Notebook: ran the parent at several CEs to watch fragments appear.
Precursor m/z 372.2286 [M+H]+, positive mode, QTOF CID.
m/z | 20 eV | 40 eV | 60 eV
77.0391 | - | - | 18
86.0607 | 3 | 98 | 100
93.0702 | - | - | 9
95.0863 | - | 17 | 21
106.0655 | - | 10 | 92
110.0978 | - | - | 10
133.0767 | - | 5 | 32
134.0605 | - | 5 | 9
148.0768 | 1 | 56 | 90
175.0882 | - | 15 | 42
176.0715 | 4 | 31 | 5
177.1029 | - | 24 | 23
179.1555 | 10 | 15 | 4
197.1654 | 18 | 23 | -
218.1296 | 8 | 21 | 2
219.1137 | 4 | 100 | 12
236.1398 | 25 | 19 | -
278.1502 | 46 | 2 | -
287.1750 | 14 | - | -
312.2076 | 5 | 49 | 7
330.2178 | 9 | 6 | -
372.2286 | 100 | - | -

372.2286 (C21H30N3O3+) is most intense at low collision energy but is overtaken by 86.0607 (C4H8NO+) at high collision energy.
1. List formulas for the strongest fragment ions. 312.2076 C19H26N3O+, 287.1750 C17H23N2O2+, 278.1502 C14H20N3O3+, 219.1137 C12H15N2O2+, 218.1296 C12H16N3O+, 197.1654 C11H21N2O+, 179.1555 C11H19N2+, 177.1029 C10H13N2O+
2. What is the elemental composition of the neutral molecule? C21H29N3O3
3. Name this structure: N-[3-(2-{1-acetyl-1,4-diazaspiro[5.5]undecan-4-yl}-2-oxoethyl)phenyl]acetamide
4. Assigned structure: CC(=O)Nc1cccc(CC(=O)N2CCN(C(C)=O)C3(CCCCC3)C2)c1
